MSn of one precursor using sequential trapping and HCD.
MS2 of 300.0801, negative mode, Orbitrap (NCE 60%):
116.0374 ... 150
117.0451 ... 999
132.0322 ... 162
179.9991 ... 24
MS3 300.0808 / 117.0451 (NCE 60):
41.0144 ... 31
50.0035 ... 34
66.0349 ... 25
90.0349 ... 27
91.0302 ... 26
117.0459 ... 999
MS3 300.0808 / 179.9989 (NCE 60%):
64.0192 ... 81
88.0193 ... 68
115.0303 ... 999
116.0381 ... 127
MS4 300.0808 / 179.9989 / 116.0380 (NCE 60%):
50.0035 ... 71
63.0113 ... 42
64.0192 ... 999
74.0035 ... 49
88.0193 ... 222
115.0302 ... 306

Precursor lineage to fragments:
C15H14N3O2S-, minus C8H9NO2S gives C7H5N2-
C15H14N3O2S-, minus C8H10N gives C7H4N2O2S-, minus O2S gives C7H4N2-
adduct	[M-H]-
formula	C15H15N3O2S
smiles	CCc1cccc(NS(=O)(=O)c2c[nH]c3ncccc23)c1
name	N-(3-ethylphenyl)-1H-pyrrolo[2,3-b]pyridine-3-sulfonamide
